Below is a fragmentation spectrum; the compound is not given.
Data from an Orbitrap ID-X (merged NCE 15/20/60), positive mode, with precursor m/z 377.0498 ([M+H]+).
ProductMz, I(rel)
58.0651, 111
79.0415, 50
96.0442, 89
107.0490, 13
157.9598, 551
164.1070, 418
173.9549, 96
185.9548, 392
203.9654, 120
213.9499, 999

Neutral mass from [M+H]+: 377.0498 - 1.0073 = 376.0425 Da.
The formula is C17H17BrN2O3 (+0.7 ppm, RDBE 10).
Explained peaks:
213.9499 C7H5BrNO2+, loss of C10H13NO
185.9548 C6H5BrNO+, loss of C11H13NO2
164.1070 C10H14NO+, loss of C7H4BrNO2
157.9598 C5H5BrN+, loss of C12H13NO3
58.0651 C3H8N+, loss of C14H10BrNO3
Conclusion: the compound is CC1CN(C(=O)Cn2cc(Br)ccc2=O)Cc2ccccc2O1, formula C17H17BrN2O3.
